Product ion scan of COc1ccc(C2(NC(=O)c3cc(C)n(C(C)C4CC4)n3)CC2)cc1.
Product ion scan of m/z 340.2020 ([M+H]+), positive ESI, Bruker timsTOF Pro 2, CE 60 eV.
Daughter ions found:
164.108   11 = C10H14NO+
133.076   2 = C8H9N2+
132.057   8 = C7H6N3+
131.049   8 = C9H7O+
117.067   6
115.055   18 = C9H7+
109.040   100 = C5H5N2O+
107.060   3 = C6H7N2+
107.049   6 = C7H7O+
104.062   6 = C8H8+
103.055   4 = C8H7+
95.061   4
91.055   28 = C7H7+
78.047   3 = C6H6+
77.039   4 = C6H5+
69.070   4 = C5H9+
Ion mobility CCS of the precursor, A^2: 187.0
